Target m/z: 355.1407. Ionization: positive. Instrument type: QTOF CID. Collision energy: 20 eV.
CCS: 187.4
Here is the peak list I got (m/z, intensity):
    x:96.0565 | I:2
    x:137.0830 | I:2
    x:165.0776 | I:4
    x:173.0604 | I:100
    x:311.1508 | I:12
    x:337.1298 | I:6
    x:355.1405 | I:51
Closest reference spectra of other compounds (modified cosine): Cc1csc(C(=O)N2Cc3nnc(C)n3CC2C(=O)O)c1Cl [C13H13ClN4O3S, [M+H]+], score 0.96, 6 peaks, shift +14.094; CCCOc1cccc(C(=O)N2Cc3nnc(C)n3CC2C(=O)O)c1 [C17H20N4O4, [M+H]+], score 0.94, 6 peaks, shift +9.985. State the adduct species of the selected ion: [M+H]+. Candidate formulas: C18H18N4O4 (+1.7 ppm), C15H28ClO5P (-8.1 ppm), C13H16F2N8O2 (-8.5 ppm); 78 CHNOPSFCl formulas within 10 ppm. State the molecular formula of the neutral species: C18H18N4O4. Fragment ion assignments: 337.1298 C18H17N4O3+, 311.1508 C17H19N4O2+, 173.0604 C11H9O2+, 165.0776 C7H9N4O+. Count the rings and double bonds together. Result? 12. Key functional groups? carboxylic acid, amide, benzene ring, furan. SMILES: Cc1cc2occ(C(=O)N3Cc4nnc(C)n4CC3C(=O)O)c2cc1C.
